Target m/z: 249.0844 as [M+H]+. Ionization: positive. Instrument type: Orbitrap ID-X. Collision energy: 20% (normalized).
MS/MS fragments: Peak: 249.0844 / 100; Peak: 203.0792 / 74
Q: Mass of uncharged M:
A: 248.0773
Q: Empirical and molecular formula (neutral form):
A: C10H11F3N2O2
Q: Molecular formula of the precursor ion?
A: C10H12F3N2O2+
Q: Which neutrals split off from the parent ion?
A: CH2O2 (formic acid (or H2O + CO)) to 203.0792
Q: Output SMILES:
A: O=C(O)Cn1nc(C(F)(F)F)c2c1CCCC2
